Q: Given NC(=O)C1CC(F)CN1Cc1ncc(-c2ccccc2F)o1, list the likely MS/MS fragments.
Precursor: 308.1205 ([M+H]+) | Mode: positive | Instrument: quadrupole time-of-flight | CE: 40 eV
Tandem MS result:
mz_values = { 88.056, 101.039, 121.045, 123.024, 145.077, 176.051 };
intensity_values = { 20, 7, 100, 4, 4, 26 };
CCS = 168.2
